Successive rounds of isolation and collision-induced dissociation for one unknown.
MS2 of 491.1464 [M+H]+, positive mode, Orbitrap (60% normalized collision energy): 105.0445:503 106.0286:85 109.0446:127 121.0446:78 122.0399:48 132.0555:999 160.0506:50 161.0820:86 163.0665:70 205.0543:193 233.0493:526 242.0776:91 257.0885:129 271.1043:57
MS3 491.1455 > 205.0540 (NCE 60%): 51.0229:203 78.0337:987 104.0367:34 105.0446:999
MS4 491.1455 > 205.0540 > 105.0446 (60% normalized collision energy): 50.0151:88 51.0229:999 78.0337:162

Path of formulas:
C25H21F2N6OS+ -(C16H12F2N2O)-> C9H9N4S+
{"formula": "C25H20F2N6OS", "smiles": "Cn1c(SCC(=O)N2N=C(c3ccc(F)cc3)CC2c2ccc(F)cc2)nnc1-c1ccncc1"}
